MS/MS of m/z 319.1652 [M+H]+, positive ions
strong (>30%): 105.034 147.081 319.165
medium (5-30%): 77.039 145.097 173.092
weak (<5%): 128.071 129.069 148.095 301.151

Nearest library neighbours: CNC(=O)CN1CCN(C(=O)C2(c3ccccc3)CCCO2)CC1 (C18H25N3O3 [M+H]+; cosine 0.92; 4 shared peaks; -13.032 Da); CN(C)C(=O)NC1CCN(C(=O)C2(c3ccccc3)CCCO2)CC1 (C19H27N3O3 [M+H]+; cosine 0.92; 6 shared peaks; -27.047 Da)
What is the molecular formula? C17H22N2O4
Major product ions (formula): 147.081 C10H11O+; 105.034 C7H5O+; 77.039 C6H5+
Note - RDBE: 8
Elucidated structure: COCC(=O)NC1CN(C(=O)C2(c3ccccc3)CCCO2)C1
Instrument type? Bruker timsTOF Pro 2
CE: stepped 20/40/60 eV
CCS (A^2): 263.3
